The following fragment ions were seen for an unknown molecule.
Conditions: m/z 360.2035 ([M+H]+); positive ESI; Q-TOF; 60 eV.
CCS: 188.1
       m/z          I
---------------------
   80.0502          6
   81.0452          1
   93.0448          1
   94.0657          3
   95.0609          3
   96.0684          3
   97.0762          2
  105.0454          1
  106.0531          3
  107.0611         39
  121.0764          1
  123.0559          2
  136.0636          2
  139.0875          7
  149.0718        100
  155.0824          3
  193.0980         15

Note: [M+H]+ assumed; M = 360.2035 - 1.0073 = 359.1962 Da.
Accurate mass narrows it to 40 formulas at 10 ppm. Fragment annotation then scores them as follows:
C18H25N5O3 +1.3 ppm, 100%
C15H26FN5O4 -1.8 ppm, 100%
C16H30N3O4P -3.3 ppm, 100%
Parsimony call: C18H25N5O3 (+1.3 ppm, RDBE 9) beats C15H26FN5O4, which covers the fragments equally but needs more heteroatom kinds.
Peak-by-peak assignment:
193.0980 C10H13N2O2+, loss of C8H13N3O
149.0718 C8H9N2O+, loss of C10H17N3O2
139.0875 C7H11N2O+, loss of C11H15N3O2
107.0611 C6H7N2+, loss of C12H19N3O3
95.0609 C5H7N2+, loss of C13H19N3O3
80.0502 C5H6N+, loss of C13H20N4O3
The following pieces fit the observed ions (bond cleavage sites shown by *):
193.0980 *C(=O)c1nn(C)c2c1CC(C)OC2C
Answer: C18H25N5O3, COC1(c2nccn2C)CN(C(=O)c2nn(C)c3c2CC(C)OC3C)C1
